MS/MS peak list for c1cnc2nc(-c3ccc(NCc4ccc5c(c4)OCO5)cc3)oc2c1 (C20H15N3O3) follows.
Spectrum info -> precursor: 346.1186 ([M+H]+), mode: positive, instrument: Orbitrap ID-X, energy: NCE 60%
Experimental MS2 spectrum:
tall (> 30 %) | 135.0439 [C8H7O2+], 184.0632, 211.0742
medium (5–30 %) | 81.0332 [C5H5O+]
short (≤ 5 %) | 79.0540 [C6H7+], 95.0489 [C6H7O+], 198.0662, 212.0821 [C12H10N3O+], 346.1183 [C20H16N3O3+]
